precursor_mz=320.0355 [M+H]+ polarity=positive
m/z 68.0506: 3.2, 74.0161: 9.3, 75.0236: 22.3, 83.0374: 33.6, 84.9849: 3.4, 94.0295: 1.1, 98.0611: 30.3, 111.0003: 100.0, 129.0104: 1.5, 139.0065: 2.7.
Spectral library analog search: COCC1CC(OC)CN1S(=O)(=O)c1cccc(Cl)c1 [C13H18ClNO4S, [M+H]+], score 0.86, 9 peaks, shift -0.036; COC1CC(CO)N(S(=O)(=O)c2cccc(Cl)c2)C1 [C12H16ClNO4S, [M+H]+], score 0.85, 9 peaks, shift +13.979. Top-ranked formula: C12H14ClNO5S. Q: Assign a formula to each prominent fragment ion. 111.0003 C6H4Cl+; 98.0611 C5H8NO+; 83.0374 C4H5NO+. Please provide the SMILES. COC1(C(=O)O)CCN(S(=O)(=O)c2cccc(Cl)c2)C1. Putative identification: 1-(3-chlorobenzenesulfonyl)-3-methoxypyrrolidine-3-carboxylic acid. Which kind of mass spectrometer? Bruker timsTOF Pro 2. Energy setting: 60 eV. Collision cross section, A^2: 164.7.
